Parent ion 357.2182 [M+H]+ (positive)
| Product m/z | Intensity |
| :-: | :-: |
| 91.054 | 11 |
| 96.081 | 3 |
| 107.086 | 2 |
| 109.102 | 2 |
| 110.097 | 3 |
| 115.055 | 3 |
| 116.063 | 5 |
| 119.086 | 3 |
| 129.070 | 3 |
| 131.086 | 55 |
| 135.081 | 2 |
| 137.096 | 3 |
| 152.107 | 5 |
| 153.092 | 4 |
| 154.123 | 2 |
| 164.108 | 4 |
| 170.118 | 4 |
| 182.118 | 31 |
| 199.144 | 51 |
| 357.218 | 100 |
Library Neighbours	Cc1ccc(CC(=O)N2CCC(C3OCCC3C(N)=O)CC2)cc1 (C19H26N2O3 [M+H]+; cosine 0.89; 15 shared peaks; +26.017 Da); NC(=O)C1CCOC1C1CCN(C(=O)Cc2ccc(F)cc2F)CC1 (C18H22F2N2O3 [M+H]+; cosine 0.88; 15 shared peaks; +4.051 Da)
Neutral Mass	356.2100
Candidate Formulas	C14H34ClN4O2P (+0.4 ppm), C13H30ClFN6O2 (+1.8 ppm), C21H28N2O3 (+2.6 ppm), C16H26F2N6O (-7.6 ppm), C18H30ClFN4 (-9.5 ppm); 41 CHNOPSFCl formulas within 10 ppm
Formula	C21H28N2O3
Fragments	199.144 C10H19N2O2+, 182.118 C10H16NO2+, 170.118 C9H16NO2+, 153.092 C9H13O2+, 152.107 C9H14NO+, 131.086 C10H11+, 116.063 C9H8+, 91.054 C7H7+
Smiles	NC(=O)C1CCOC1C1CCN(C(=O)Cc2ccc3c(c2)CCC3)CC1
Instrument	Bruker timsTOF Pro 2
Collision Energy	20/40/60 eV combined
Ccs	193.6
